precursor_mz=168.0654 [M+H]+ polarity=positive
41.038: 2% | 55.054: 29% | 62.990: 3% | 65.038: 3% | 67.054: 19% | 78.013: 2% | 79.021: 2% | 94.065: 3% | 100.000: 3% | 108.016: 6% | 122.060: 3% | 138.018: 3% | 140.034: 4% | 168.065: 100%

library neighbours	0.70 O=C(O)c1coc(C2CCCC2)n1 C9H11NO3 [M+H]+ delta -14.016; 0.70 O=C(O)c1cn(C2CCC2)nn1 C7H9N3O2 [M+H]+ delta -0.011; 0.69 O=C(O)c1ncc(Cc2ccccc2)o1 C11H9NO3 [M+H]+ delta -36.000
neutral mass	167.0582
formula	C8H9NO3
fragments	140.034 C6H6NO3+, 122.060 C7H8NO+, 94.065 C6H8N+, 55.054 C4H7+
smiles	O=C(O)c1coc(C2CCC2)n1
instrument	Orbitrap ID-X
collision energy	stepped or merged NCE 20/45/60
